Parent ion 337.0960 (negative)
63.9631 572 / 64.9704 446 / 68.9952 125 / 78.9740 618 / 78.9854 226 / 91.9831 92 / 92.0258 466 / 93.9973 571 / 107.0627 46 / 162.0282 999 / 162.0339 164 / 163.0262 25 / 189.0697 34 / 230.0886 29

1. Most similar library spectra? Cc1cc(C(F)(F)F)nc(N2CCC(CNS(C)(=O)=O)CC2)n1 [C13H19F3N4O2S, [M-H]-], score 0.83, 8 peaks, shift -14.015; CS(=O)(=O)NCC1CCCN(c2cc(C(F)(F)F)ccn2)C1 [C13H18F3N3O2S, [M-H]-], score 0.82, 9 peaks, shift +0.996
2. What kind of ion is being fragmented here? [M-H]-
3. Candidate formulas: C12H17F3N4O2S (+2.5 ppm), C10H20ClN6O3P (+2.9 ppm), C10H14N10O2S (+3.2 ppm); 84 CHNOPSFCl formulas within 10 ppm
4. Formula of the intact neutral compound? C12H17F3N4O2S
5. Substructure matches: sulfonamide, piperidine, pyrimidine, trifluoromethyl
6. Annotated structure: CS(=O)(=O)NCC1CCCN(c2nccc(C(F)(F)F)n2)C1
7. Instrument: Bruker timsTOF Pro 2
8. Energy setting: 60 eV
9. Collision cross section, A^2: 180.3
